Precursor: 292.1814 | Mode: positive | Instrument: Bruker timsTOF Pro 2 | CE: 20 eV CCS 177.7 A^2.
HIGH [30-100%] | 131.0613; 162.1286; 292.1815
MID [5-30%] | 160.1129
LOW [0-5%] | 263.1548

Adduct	[M+H]+
Precursor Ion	C19H22N3+
Formula	C19H21N3
Rdbe	11
Groups	tertiary amine; benzene ring; pyrrolidine; pyrazole
Smiles	Cc1ccccc1C1CCN(Cc2ccc3cn[nH]c3c2)C1
Name	6-{[3-(2-methylphenyl)pyrrolidin-1-yl]methyl}-1H-indazole
